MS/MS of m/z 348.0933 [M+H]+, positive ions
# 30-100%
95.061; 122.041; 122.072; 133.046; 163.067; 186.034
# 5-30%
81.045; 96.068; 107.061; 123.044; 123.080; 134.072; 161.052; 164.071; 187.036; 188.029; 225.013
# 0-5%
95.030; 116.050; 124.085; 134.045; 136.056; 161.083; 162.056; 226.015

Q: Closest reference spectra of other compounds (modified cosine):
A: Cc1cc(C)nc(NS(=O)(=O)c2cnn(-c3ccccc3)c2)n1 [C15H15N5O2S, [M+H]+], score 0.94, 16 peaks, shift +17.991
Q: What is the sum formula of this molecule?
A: C15H14FN5O2S
Q: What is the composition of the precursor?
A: C15H15FN5O2S+
Q: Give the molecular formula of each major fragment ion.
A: 225.013 C9H6FN2O2S+; 163.067 C9H8FN2+; 161.052 C9H6FN2+; 95.030 C6H4F+
Q: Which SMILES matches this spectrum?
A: Cc1cc(C)nc(NS(=O)(=O)c2cnn(-c3ccccc3F)c2)n1
Q: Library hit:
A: N-(4,6-dimethylpyrimidin-2-yl)-1-(2-fluorophenyl)-1H-pyrazole-4-sulfonamide
Q: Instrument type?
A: Bruker timsTOF Pro 2
Q: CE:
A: 40 eV
Q: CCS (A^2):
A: 180.6
